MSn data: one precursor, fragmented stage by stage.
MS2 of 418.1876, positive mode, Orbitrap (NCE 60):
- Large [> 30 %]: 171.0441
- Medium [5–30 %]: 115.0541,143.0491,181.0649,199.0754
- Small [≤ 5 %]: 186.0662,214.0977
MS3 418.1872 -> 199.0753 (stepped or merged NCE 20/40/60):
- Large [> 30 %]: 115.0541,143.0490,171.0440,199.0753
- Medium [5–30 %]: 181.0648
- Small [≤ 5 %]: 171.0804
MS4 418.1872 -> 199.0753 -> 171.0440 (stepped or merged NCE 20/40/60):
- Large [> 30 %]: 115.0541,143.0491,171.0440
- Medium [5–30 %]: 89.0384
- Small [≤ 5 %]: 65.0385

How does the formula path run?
C23H24N5O3+ -(C10H13N5O)-> C13H11O2+ -(C2H4)-> C11H7O2+
Ionized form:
[M+H]+
MolecularFormula:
C23H23N5O3
Structure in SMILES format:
CCOc1ccc2ccccc2c1C(=O)Nc1cc(C)nn1-c1nc(=O)cc(CC)[nH]1
